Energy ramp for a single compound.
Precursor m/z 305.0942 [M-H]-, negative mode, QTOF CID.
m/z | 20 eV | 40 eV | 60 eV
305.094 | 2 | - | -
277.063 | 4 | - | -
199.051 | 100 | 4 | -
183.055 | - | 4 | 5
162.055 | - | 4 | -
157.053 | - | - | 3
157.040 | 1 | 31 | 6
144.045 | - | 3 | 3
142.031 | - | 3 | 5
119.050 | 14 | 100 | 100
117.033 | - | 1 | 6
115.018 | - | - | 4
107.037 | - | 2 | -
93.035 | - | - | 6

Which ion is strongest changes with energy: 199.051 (C11H7N2O2-) at the low end, 119.050 (C8H7O-) at the high end.
Fragments: 199.051 C11H7N2O2-; 157.040 C9H5N2O-; 119.050 C8H7O-
Formula: C18H14N2O3
Smiles: Oc1ccc(CCc2nc(-c3cc4ccccc4o3)no2)cc1
